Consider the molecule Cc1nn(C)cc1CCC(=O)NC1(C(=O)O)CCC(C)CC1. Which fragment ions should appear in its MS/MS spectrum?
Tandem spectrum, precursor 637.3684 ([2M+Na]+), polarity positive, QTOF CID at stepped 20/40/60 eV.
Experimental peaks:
- large (>30%): 330.1792 [C16H25N3NaO3+]
- medium (5-30%): 191.0796
- small (<5%): 134.0944 [C7H13NNa+]
Ion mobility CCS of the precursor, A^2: 241.3
